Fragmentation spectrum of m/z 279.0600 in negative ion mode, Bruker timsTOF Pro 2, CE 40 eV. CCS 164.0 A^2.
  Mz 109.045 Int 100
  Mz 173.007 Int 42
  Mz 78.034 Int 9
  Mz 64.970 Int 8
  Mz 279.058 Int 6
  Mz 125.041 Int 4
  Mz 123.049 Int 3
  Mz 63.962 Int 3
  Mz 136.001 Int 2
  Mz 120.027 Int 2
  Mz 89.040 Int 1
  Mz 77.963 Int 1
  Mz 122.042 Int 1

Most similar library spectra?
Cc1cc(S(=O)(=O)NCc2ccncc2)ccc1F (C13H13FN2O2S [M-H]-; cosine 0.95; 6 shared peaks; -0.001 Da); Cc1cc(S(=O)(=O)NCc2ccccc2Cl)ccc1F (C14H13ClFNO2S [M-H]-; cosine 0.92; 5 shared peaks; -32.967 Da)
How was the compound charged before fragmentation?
[M-H]-
Write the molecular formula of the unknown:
C13H13FN2O2S
Compound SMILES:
Cc1cc(S(=O)(=O)NCc2cccnc2)ccc1F
Proper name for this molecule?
4-fluoro-3-methyl-N-[(pyridin-3-yl)methyl]benzene-1-sulfonamide
